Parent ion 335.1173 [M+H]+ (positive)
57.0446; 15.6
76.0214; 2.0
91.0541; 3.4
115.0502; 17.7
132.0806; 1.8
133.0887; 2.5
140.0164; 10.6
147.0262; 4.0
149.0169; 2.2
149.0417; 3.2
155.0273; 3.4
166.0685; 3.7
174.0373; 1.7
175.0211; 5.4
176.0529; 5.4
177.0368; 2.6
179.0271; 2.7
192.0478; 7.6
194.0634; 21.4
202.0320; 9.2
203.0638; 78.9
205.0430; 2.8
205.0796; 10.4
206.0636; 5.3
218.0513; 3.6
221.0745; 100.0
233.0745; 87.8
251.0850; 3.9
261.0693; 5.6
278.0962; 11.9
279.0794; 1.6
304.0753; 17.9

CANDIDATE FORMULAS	C15H18N4O3S (+0.2 ppm), C15H15F5N2O (-1.3 ppm), C11H21ClF2N2O5 (-2.0 ppm), C12H25ClF2N2S2 (-4.6 ppm); 41 CHNOPSFCl formulas within 5 ppm
FORMULA	C15H18N4O3S
PRECURSOR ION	C15H19N4O3S+
FRAGMENTS	304.0753 C14H14N3O3S+; 233.0745 C12H13N2OS+; 221.0745 C11H13N2OS+; 203.0638 C11H11N2S+; 115.0502 C4H7N2O2+
SMILES	CNC(=O)NC(=O)Cn1cnc2sc3c(c2c1=O)CCCCC3
NAME	N-methyl-N'-[(4-oxo-6,7,8,9-tetrahydro-4H-cyclohepta[4,5]thieno[2,3-d]pyrimidin-3(5H)-yl)acetyl]urea
INSTRUMENT	Orbitrap ID-X
COLLISION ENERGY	60% (normalized)
